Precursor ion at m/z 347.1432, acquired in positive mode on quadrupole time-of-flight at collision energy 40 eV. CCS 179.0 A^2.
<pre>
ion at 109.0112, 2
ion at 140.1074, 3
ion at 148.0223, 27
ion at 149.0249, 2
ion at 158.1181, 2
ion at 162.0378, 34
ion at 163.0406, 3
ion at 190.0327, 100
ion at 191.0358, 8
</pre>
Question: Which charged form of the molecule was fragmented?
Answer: [M+H]+
Question: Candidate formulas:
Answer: C18H22N2O3S (+2.3 ppm), C16H24FO5P (+4.0 ppm), C11H19FN8O2S (+6.8 ppm), C23H22OS (-9.3 ppm); 78 CHNOPSFCl formulas within 10 ppm
Question: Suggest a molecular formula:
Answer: C18H22N2O3S
Question: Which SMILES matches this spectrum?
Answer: O=C(O)CCC1CCCCN1C(=O)CCc1nc2ccccc2s1
